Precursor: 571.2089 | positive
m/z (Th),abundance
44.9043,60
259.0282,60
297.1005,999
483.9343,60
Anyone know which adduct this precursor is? [2M+Na]+. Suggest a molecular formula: C10H18N4O3S. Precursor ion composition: C20H36N8NaO6S2+. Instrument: Bruker timsTOF Pro 2. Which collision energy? 40 eV. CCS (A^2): 218.5.
